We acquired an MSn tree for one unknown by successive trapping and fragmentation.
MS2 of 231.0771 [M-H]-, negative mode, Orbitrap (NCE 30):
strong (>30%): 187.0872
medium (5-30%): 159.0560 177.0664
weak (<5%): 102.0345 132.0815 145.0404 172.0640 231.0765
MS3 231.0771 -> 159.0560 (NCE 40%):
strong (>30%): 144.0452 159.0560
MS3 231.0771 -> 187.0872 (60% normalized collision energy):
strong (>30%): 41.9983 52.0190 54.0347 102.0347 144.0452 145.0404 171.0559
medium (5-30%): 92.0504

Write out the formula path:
C12H11N2O3- -(C3H4O2)-> C9H7N2O-
C12H11N2O3- -(CO2)-> C11H11N2O-
FORMULA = C12H12N2O3
SMILES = Cn1c(CCC(=O)O)nc2ccccc2c1=O
